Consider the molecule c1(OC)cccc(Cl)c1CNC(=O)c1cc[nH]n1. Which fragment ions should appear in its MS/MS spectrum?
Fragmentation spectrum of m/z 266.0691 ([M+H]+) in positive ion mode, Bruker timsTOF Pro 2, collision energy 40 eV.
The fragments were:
major (over 30%): m/z 125.0159 [C7H6Cl+]
moderate (5 to 30%): m/z 89.0394 [C7H5+], 91.0549 [C7H7+], 95.0253, 127.0314 [C7H8Cl+], 155.0265 [C8H8ClO+]
minor (up to 5%): m/z 99.0004 [C5H4Cl+]
Collision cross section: 153.3
